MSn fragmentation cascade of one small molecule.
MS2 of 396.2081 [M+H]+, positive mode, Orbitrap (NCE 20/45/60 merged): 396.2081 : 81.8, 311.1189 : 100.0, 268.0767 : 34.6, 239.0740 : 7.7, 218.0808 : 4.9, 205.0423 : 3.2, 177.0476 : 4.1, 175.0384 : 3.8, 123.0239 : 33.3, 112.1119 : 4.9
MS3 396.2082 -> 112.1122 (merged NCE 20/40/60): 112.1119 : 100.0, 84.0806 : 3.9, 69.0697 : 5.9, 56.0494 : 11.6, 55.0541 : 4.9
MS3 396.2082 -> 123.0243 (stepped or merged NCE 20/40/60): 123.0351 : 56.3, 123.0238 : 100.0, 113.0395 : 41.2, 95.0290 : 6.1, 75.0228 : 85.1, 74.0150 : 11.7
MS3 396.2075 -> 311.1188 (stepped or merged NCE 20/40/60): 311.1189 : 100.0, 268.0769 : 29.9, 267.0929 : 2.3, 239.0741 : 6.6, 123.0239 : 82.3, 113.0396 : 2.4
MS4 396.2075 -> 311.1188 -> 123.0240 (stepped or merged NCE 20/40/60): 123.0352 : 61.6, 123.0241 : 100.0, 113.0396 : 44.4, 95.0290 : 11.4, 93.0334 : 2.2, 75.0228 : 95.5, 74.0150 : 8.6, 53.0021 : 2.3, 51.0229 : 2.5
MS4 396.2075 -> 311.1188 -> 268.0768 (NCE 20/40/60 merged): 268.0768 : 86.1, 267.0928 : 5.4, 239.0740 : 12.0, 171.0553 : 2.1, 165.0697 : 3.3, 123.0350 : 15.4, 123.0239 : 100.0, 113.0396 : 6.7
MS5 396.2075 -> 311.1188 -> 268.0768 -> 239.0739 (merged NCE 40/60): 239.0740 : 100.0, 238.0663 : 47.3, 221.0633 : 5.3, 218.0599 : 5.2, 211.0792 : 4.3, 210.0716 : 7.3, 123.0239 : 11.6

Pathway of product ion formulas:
C23H27FN3O2+ -(C16H13FN2O2)-> C7H14N+
C23H27FN3O2+ -(C16H23N3O)-> C7H4FO+
C23H27FN3O2+ -(C5H11N)-> C18H16FN2O2+ -(C11H12N2O)-> C7H4FO+
C23H27FN3O2+ -(C5H11N)-> C18H16FN2O2+ -(C2H5N)-> C16H11FNO2+ -(CHO)-> C15H10FNO+
1. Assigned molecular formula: C23H26FN3O2
2. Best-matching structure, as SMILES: O=C(NCCN1CCCCC1)c1ccc2c(c1)N(C(=O)c1ccc(F)cc1)CC2
